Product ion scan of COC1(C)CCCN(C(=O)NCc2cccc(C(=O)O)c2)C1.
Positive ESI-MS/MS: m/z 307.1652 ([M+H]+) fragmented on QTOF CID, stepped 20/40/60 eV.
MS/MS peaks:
{"Mz": [98.097,275.139,70.066,156.102,257.129,135.045,96.081,160.040,307.166], "int": [100,25,7,7,7,5,4,2,2], "label": ["C6H12N+","C15H19N2O3+","C4H8N+","C8H14NO2+","C15H17N2O2+","C8H7O2+","C6H10N+","C9H6NO2+","C16H23N2O4+"]}
